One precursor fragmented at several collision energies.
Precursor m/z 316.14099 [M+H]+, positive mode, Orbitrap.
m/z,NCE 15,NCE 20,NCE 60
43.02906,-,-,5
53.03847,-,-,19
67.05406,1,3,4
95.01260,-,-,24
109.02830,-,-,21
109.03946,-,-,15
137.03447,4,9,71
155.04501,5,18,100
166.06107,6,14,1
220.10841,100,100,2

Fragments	220.10841 C11H14N3O2+; 166.06107 C7H8N3O2+; 137.03447 C6H5N2O2+; 109.03946 C5H5N2O+; 109.02830 C6H5O2+; 53.03847 C4H5+
Formula	C15H17N5O3
Smiles	Cn1nc(C(=O)N2CCCC(Oc3cccnn3)C2)ccc1=O
